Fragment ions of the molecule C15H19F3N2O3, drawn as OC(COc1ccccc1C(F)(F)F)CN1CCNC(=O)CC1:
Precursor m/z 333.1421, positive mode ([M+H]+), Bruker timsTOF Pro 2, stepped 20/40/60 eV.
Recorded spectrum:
Ion m/z | Height | Ion
:-: | :-: | :-:
85.076 | 54 | C4H9N2+
98.060 | 73 | C5H8NO+
127.087 | 73 | C6H11N2O+
147.045 | 96 | 
208.077 | 85 | C11H11FNO2+
248.089 | 141 | C11H13F3NO2+
262.105 | 63 | C12H15F3NO2+
273.121 | 53 | C13H16F3N2O+
274.105 | 75 | C13H15F3NO2+
291.132 | 803 | C13H18F3N2O2+
293.130 | 127 | C15H18FN2O3+
333.143 | 1000 | C15H20F3N2O3+
Ion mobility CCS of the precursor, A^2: 169.4
